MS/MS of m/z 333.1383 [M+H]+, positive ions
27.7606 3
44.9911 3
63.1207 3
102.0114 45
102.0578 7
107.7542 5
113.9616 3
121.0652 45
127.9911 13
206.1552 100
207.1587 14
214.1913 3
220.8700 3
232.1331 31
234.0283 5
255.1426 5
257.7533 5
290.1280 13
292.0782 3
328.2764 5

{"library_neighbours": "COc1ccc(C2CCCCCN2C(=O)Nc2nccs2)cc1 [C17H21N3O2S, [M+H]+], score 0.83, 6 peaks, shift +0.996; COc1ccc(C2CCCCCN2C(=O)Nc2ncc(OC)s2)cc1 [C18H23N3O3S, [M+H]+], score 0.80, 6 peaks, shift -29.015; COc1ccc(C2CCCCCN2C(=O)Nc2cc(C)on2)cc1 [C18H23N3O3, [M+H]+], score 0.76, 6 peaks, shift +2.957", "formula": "C16H20N4O2S", "fragments": "206.1552 C13H20NO+, 121.0652 C8H9O+, 102.0114 C2H4N3S+", "smiles": "COc1ccc(C2CCCCCN2C(=O)Nc2nncs2)cc1", "instrument": "Bruker timsTOF Pro 2", "collision_energy": "stepped 20/40/60 eV", "ccs": "249.3"}
